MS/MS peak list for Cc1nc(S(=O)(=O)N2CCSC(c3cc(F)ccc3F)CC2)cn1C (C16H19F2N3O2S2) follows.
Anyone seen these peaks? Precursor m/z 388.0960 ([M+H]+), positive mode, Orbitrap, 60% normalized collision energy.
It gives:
42.034	22
88.021	44
109.075	15
127.034	10
133.044	21
144.035	43
153.050	72
177.032	100
